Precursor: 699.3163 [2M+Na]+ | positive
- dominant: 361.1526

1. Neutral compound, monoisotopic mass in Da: 338.1630
2. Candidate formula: C20H22N2O3
3. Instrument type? Bruker timsTOF Pro 2
4. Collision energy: 40 eV
5. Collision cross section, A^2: 254.3
